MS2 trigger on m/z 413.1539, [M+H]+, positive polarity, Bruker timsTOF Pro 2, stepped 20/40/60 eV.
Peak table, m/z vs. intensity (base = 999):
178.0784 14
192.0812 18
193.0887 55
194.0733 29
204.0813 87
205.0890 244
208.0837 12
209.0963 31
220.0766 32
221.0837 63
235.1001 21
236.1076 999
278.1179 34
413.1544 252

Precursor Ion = C22H25N2O4S+
Formula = C22H24N2O4S
Rdbe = 12
Smiles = c1(-c2ccc(OC)cc2)[nH]c2ccccc2c1CCC(=O)NC1CCS(=O)(=O)C1
